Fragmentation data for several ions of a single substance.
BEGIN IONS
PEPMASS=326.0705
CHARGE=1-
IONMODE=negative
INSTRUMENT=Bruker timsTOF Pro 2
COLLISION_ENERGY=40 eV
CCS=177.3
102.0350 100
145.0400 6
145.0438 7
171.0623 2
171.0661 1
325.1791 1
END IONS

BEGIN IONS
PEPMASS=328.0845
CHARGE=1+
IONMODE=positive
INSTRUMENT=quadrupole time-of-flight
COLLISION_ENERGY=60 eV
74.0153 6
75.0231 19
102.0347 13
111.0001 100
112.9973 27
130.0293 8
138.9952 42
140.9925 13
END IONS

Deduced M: 327.0778 from 326.0705 as [M-H]-; 327.0772 from 328.0845 as [M+H]+.
formula: C17H14ClN3O2
fragments: from the [M-H]- precursor, 145.0400 C8H5N2O-, 102.0350 C7H4N-
smiles: N#Cc1cccc(C(=O)NCCNC(=O)c2ccccc2Cl)c1
